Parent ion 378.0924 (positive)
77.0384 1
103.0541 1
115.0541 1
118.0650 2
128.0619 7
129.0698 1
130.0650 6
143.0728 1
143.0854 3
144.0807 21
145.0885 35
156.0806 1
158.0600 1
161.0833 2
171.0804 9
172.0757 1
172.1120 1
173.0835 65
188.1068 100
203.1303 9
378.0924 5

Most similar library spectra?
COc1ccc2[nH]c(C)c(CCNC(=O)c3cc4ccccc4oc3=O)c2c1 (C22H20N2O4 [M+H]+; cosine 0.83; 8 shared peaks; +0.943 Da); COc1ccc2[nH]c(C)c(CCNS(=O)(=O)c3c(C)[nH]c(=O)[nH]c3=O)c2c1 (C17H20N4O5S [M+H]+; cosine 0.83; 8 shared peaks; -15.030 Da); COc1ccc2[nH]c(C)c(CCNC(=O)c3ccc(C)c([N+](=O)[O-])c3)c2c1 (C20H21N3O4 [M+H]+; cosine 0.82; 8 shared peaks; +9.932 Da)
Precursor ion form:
[M+H]+
Anyone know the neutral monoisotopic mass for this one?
377.0852
Which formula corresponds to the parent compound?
C19H20ClNO3S
Degree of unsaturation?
10
What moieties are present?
methoxy; aniline nitrogen; sulfonamide; benzene ring; aryl chloride
SMILES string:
COc1cccc2c1N(S(=O)(=O)c1ccc(Cl)cc1)C(C)(C)C=C2C
Which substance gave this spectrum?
1-[(4-chlorophenyl)sulfonyl]-2,2,4-trimethyl-1,2-dihydro-8-quinolinyl methyl ether
MS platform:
Orbitrap ID-X, MSn scans merged into one pseudo-MS2
Collision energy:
merged NCE 20/40/45/60
